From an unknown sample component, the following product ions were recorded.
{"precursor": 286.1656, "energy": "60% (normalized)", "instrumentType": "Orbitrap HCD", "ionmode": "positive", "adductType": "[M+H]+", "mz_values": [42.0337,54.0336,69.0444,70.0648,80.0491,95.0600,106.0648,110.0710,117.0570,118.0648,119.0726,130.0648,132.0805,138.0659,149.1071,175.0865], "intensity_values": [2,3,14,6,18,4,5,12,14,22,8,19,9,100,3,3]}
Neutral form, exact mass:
285.1590
Parent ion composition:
C15H20N5O+
If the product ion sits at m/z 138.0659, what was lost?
C9H12N2
Which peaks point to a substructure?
70.0648 = pyrrolinium (proline/pyrrolidine immonium)
State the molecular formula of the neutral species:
C15H19N5O
Functional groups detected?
urea, pyridine, pyrrolidine, pyrazole
Structure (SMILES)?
Cc1cc(NC(=O)N2CCCC2c2cccnc2)n(C)n1
